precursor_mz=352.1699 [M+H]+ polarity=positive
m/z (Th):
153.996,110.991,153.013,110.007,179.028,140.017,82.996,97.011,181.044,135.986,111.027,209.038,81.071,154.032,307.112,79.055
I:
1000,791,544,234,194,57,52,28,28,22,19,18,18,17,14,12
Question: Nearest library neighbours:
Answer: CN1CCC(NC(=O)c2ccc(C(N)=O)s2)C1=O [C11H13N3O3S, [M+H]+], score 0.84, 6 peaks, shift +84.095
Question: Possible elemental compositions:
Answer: C17H25N3O3S (+2.7 ppm), C9H21F4N7O3 (-4.5 ppm), C10H22FN9O2S (+7.1 ppm), C9H24ClF2N7O3 (+8.3 ppm); 48 CHNOPSFCl formulas within 10 ppm
Question: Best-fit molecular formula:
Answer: C17H25N3O3S
Question: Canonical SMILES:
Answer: CN(C)CC1COC2(CCCC2)CN1C(=O)c1ccc(C(N)=O)s1
Question: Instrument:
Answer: Bruker timsTOF Pro 2
Question: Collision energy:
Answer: 60 eV
Question: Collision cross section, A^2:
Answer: 186.2
